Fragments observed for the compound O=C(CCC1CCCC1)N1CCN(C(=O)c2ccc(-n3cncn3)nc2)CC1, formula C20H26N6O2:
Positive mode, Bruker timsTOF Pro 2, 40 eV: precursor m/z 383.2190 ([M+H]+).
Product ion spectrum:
79.055 13;
81.071 2;
87.092 22;
97.102 2;
107.086 11;
118.041 2;
146.036 100;
148.052 2;
173.047 49;
211.181 10;
216.089 3;
232.120 49;
259.131 21;
383.220 51
